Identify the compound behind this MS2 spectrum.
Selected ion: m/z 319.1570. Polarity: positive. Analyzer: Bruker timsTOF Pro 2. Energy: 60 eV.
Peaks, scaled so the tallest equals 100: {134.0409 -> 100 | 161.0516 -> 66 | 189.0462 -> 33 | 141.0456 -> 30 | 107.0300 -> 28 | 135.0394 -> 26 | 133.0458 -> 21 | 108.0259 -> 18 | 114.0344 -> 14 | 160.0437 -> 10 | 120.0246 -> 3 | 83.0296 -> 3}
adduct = [M+H]+
precursor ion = C16H20FN4O2+
fragments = 189.0462 C10H6FN2O+; 161.0516 C9H6FN2+; 134.0409 C8H5FN+; 108.0259 C6H3FN+; 107.0300 C7H4F+
formula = C16H19FN4O2
smiles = C1CN(CCO)CCN1C(=O)c1ccc(-n2cccn2)c(F)c1
